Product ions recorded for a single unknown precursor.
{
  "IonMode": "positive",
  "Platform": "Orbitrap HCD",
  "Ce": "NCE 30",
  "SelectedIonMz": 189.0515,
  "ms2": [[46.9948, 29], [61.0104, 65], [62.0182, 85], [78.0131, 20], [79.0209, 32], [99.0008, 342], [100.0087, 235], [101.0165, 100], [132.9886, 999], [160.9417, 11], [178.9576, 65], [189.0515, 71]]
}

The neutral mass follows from [M+H]+ as 189.0515 - 1.0073 = 188.0442 Da.
With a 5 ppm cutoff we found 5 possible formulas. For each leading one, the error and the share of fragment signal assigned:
C7H12N2S2 +0.2 ppm, 94%
C7H4N6O -2.3 ppm, 0%
C12H6F2 +2.5 ppm, 0%
C9H7F3O -3.6 ppm, 0%
A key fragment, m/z 132.9886, matches C3H5N2S2+ derived from C7H12N2S2 and has no counterpart in C12H6F2.
The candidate C7H12N2S2 wins on explained fragment intensity; error +0.2 ppm, RDBE 3.
Fragment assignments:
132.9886 C3H5N2S2+, loss of C4H8
101.0165 C3H5N2S+, loss of C4H8S
100.0087 C3H4N2S+, loss of C4H9S
99.0008 C3H3N2S+, loss of C4H10S
62.0182 C2H6S+, loss of C5H7N2S
61.0104 C2H5S+, loss of C5H8N2S
For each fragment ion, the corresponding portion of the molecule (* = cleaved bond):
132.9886 *SSc1ncc[nH]1
101.0165 *Sc1ncc[nH]1
100.0087 *Sc1ncc[nH]1
99.0008 *Sc1ncc[nH]1
Which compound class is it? Imidazoles
Pretty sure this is CCC(C)SSc1ncc[nH]1 - formula checks out as C7H12N2S2.
Some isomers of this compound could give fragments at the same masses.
